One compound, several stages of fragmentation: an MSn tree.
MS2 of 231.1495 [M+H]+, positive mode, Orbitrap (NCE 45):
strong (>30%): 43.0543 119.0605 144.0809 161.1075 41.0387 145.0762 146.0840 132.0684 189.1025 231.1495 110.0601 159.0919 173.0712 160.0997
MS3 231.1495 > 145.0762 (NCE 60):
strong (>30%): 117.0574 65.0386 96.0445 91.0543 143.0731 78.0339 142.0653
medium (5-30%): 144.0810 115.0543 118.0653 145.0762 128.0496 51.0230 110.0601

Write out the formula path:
C14H19N2O+ -(C5H10O)-> C9H9N2+
1. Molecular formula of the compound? C14H18N2O
2. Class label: Organoheterocyclic compounds / Pyrazolopyridines
3. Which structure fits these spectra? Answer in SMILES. CC(C)C(=O)c1c(C(C)C)nn2ccccc12
4. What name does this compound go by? ibudilast
